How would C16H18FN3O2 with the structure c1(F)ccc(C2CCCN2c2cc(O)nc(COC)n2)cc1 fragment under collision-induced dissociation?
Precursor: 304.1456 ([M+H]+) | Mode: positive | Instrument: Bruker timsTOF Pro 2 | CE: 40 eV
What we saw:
304.146 10 "C16H19FN3O2+" | 272.120 22 "C15H15FN3O+" | 208.109 7 "C10H14N3O2+" | 188.088 7 | 168.078 8 "C7H10N3O2+" | 164.087 9 "C10H11FN+" | 162.035 7 | 149.077 100 "C10H10F+" | 147.061 17 "C10H8F+" | 137.059 12 | 134.053 14 "C9H7F+" | 129.070 19 "C10H9+" | 109.045 81 "C7H6F+" | 89.072 33
